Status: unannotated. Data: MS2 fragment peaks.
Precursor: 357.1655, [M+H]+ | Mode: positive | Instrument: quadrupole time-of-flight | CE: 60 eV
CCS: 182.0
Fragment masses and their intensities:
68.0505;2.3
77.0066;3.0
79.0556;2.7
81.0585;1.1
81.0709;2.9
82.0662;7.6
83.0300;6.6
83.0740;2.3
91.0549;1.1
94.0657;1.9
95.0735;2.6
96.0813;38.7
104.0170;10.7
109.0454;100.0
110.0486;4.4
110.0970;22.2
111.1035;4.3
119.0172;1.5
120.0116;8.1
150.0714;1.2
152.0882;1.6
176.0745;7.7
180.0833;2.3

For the [M+H]+ case the neutral comes to 357.1655 - 1.0073 = 356.1582 Da.
Mass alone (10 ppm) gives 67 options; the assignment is C17H25FN2O3S, error +3.5 ppm, RDBE 6.
Interpretation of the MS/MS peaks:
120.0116 C3H6NO2S+, loss of C14H20FNO
110.0970 C7H12N+, loss of C10H14FNO3S
109.0454 C7H6F+, loss of C10H20N2O3S; fluorobenzyl
104.0170 C3H6NOS+, loss of C14H20FNO2
96.0813 C6H10N+, loss of C11H16FNO3S
Identified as 2-(3,3-dimethyl-1,1-dioxo-1lambda6-thiomorpholin-4-yl)-N-ethyl-N-[(3-fluorophenyl)methyl]acetamide (C17H25FN2O3S); SMILES: CCN(Cc1cccc(F)c1)C(=O)CN1CCS(=O)(=O)CC1(C)C
